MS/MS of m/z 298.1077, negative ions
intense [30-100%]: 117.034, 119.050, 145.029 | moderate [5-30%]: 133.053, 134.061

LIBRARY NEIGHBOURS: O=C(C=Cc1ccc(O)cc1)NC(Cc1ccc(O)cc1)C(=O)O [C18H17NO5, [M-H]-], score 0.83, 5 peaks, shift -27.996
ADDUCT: [M-H]-
CANDIDATE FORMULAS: C11H18N5O3P (+0.8 ppm), C15H19F2NOS (-1.9 ppm), C17H17NO4 (-2.6 ppm); 17 CHNOPSFCl formulas within 5 ppm
FORMULA: C17H17NO4
FRAGMENTS: 145.029 C9H5O2-; 134.061 C8H8NO-; 133.053 C8H7NO-; 119.050 C8H7O-; 117.034 C8H5O-
CLASS: Cinnamic acids and derivatives / Hydroxycinnamic acids and derivatives
SMILES: O=C(C=Cc1ccc(O)cc1)NCC(O)c1ccc(O)cc1
NAME: N-trans-p-Coumaroyloctopamine
REPORTED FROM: Solanum melongena
INSTRUMENT: Orbitrap ID-X
COLLISION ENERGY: 60% (normalized)
